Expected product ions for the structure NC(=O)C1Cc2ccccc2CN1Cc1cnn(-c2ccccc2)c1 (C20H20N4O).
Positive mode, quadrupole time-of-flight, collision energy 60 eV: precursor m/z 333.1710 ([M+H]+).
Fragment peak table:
(77.0389,999) [C6H5+], (103.0549,370) [C8H7+], (104.0502,445) [C7H6N+], (117.0579,423) [C8H7N+], (118.0553,108), (128.0504,786) [C9H6N+], (130.0660,846) [C9H8N+], (140.0506,172) [C10H6N+], (142.0535,265) [C9H6N2+], (155.0610,139) [C10H7N2+]
(156.0688,209) [C10H8N2+], (157.0771,855) [C10H9N2+]
